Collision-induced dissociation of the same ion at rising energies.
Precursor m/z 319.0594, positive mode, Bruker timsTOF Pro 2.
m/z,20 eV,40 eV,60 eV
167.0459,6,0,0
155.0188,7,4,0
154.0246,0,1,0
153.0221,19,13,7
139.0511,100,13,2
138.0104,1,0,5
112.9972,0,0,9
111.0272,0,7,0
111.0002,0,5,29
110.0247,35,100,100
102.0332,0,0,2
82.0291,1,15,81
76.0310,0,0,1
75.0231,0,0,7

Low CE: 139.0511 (C6H7N2O2+) most intense. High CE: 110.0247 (C5H4NO2+) most intense.
Question: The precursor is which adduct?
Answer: [M+H]+
Question: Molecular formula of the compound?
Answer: C14H11ClN4O3
Question: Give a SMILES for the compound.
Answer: Cc1cc(C(=O)NCc2nc(-c3ccc(Cl)cc3)no2)on1
